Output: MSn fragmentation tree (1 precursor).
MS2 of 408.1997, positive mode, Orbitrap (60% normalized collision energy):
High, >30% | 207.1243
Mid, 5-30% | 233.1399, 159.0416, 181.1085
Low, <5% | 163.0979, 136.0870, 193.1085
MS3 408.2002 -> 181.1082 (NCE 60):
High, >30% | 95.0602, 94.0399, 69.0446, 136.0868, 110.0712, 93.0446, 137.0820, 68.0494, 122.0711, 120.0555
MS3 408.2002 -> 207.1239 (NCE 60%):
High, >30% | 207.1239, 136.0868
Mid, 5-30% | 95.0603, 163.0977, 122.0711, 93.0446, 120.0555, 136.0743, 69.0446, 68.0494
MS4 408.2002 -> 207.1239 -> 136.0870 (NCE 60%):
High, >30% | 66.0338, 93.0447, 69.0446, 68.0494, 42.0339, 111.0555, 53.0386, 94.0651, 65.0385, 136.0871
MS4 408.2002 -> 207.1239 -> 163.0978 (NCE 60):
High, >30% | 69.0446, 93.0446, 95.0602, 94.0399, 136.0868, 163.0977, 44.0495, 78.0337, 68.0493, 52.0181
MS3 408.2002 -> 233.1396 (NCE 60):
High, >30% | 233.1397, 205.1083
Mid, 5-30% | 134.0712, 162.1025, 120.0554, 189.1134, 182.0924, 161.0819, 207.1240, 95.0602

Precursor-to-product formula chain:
C20H25F3N5O+ -(C12H12F3N)-> C8H13N4O+
C20H25F3N5O+ -(C10H10F3N)-> C10H15N4O+ -(C3H5NO)-> C7H10N3+
C20H25F3N5O+ -(C10H10F3N)-> C10H15N4O+ -(C2H4O)-> C8H11N4+
C20H25F3N5O+ -(C8H8F3N)-> C12H17N4O+
1. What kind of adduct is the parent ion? [M+H]+
2. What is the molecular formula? C20H24F3N5O
3. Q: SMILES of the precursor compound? C1CN(Cc2cccc(C(F)(F)F)c2)CCN1c1nccc(N2CCOCC2)n1
